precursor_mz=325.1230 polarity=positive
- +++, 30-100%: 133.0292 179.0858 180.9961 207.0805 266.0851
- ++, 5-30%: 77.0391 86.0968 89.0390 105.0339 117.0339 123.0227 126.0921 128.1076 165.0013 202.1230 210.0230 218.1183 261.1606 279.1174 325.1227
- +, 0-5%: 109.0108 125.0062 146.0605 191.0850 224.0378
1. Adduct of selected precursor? [M+H]+
2. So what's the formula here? C15H20N2O4S
3. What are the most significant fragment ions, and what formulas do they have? 266.0851 C13H16NO3S+; 210.0230 C9H8NO3S+; 180.9961 C8H5O3S+; 126.0921 C7H12NO+; 117.0339 C8H5O+; 89.0390 C7H5+; 86.0968 C5H12N+; 77.0391 C6H5+
4. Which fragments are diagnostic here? 86.0968 = leucine/isoleucine immonium, 77.0391 = phenyl
5. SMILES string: C(=O)(NC)C(CC(C)C)NS(=O)(=O)c1cc2ccccc2o1
6. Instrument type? Bruker timsTOF Pro 2
7. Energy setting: stepped 20/40/60 eV
